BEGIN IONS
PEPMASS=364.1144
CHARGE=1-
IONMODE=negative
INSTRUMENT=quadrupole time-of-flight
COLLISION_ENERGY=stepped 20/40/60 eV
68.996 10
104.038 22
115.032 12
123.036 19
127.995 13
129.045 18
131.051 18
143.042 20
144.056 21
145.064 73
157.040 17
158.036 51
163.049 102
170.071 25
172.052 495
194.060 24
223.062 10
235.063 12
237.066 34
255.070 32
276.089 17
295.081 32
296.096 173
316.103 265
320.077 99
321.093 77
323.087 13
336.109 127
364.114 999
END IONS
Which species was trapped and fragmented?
[M-H]-
Calc. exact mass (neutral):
365.1212
What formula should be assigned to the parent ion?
C15H13F3N7O-
Main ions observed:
163.049 C6H6F3N2-
Q: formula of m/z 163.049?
C6H6F3N2-
Which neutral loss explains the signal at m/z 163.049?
C9H7N5O
Molecular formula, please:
C15H14F3N7O
How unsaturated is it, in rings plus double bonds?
11
Top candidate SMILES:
n1nc(C)n(-c2cccc(NC(=O)c3cn(CC(F)(F)F)nc3C)c2)n1
